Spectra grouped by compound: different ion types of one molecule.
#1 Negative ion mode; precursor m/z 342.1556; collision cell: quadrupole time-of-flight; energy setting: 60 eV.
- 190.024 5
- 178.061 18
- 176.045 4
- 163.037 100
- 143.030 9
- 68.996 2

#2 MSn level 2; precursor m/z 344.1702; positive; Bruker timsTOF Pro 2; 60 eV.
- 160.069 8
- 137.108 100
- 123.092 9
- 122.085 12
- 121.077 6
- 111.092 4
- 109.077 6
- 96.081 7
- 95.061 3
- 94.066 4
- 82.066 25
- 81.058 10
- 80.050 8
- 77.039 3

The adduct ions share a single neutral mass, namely 343.1629 from 342.1556 as [M-H]-; 343.1629 from 344.1702 as [M+H]+.
Q: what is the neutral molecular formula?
C15H20F3N5O
Main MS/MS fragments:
from the [M+H]+ precursor, 137.108 C8H13N2+; 123.092 C7H11N2+; 111.092 C6H11N2+; 95.061 C5H7N2+
2D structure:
Cc1nn(C)c(C)c1C(C)C(=O)Nc1c(C)c(C(F)(F)F)nn1C
Identify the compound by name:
N-[1,4-dimethyl-3-(trifluoromethyl)-1H-pyrazol-5-yl]-2-(1,3,5-trimethyl-1H-pyrazol-4-yl)propanamide
